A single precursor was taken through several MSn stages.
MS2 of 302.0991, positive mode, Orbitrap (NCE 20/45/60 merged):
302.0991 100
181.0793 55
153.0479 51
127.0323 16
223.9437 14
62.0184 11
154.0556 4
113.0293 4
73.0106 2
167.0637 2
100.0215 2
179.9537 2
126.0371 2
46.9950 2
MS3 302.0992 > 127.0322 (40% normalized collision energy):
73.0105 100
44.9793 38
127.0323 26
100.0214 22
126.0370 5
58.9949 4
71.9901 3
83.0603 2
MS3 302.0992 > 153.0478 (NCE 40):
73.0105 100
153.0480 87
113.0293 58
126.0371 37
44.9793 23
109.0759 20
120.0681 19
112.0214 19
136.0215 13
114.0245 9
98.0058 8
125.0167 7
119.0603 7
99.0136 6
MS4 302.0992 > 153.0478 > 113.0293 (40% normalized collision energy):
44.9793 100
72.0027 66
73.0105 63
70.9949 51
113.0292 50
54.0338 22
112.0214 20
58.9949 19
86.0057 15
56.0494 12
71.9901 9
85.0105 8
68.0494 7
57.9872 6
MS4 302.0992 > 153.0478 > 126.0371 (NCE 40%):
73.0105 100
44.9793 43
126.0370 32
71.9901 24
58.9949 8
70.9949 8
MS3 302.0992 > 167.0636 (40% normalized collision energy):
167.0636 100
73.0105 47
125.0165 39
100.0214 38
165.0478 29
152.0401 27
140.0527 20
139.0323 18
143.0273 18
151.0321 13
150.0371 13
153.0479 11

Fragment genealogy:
C12H20N3O2S2+ -(C7H13NO2S)-> C5H7N2S+
C12H20N3O2S2+ -(C5H11NO2S)-> C7H9N2S+ -(C2H2N)-> C5H7NS+
C12H20N3O2S2+ -(C5H11NO2S)-> C7H9N2S+ -(CHN)-> C6H8NS+
C12H20N3O2S2+ -(C4H9NO2S)-> C8H11N2S+
Adduct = [M+H]+
Formula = C12H19N3O2S2
Smiles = Cc1cnc(N2CCCC(NS(=O)(=O)C3CC3)C2)s1
